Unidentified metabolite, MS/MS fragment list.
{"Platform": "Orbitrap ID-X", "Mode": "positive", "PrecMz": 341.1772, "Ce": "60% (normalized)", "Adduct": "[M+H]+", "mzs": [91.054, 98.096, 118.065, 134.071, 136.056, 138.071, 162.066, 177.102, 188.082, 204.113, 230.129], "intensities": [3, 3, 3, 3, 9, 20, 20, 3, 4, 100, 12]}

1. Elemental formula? C19H21FN4O
2. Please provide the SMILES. CC1CC(=O)c2cnc(N3CCN(c4ccc(F)cc4)CC3)nc2C1
